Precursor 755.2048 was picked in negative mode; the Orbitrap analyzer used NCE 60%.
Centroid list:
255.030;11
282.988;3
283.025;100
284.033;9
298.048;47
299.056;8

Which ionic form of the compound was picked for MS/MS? [M-H]-
Which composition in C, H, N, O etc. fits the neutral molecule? C33H40O20
Q: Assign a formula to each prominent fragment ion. 299.056 C16H11O6-; 298.048 C16H10O6-
Resolved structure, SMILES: COc1cc(O)c2c(=O)c(OC3OC(CO)C(O)C(O)C3OC3OCC(O)(CO)C3O)c(-c3ccc(OC4OC(CO)C(O)C(O)C4O)cc3)oc2c1
Proper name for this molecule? Complanatoside b
Which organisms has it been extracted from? Astragalus complanatus
